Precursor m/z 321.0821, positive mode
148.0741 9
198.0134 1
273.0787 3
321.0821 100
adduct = [M+H]+
formula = C16H17ClN2OS
groups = thioether, benzene ring, pyrimidine, aryl chloride
smiles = CSc1nc2c(c(=O)n1-c1cccc(Cl)c1C)CCCC2
instrument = Orbitrap ID-X
collision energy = 20% (normalized)
